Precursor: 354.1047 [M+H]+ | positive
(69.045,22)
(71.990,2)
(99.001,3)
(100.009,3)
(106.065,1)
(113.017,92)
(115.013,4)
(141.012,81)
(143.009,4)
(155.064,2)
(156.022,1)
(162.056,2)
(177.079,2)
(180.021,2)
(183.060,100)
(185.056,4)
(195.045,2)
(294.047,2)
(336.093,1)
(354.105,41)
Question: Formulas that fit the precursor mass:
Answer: C16H20ClN3O2S (+2.7 ppm), C14H11N9O3 (-3.0 ppm), C22H15N3S (-3.5 ppm), C11H12FN9O4 (-6.2 ppm); 97 CHNOPSFCl formulas within 10 ppm
Question: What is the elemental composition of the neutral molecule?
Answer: C16H20ClN3O2S
Question: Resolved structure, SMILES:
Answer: COc1cc(Cl)c(C)cc1NC(=O)CSc1nccn1C(C)C
Question: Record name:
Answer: N-(4-chloro-2-methoxy-5-methylphenyl)-2-{[1-(propan-2-yl)-1H-imidazol-2-yl]sulfanyl}acetamide
Question: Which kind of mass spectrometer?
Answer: Bruker timsTOF Pro 2
Question: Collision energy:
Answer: 20/40/60 eV combined
Question: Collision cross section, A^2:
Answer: 190.0
